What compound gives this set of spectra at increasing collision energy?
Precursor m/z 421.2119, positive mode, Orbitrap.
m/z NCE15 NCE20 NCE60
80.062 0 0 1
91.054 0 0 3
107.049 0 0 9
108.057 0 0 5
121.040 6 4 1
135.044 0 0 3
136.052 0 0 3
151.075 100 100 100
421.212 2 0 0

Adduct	[M+H]+
Fragments	151.075 C9H11O2+
Formula	C25H28N2O4
Smiles	COc1ccc(CN(C(=O)c2ccc(OCC(C)C)cc2)c2ccccn2)cc1OC
